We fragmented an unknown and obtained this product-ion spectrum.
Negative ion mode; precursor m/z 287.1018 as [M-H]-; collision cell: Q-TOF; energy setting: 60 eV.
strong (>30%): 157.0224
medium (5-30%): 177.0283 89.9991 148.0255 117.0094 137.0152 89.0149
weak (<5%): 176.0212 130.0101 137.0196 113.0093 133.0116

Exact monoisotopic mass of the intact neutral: 288.1086
Assign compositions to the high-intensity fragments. 177.0283 C6H4F3N2O-, 176.0212 C6H3F3N2O-, 157.0224 C6H3F2N2O-, 148.0255 C5H3F3N2-, 137.0152 C6H2FN2O-, 117.0094 C6HN2O-, 89.0149 C5HN2-
Formula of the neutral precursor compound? C13H15F3N2O2
Unsaturation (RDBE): 6
Report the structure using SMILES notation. O=C(Nc1cc(C(F)(F)F)c[nH]c1=O)C1CCCCC1
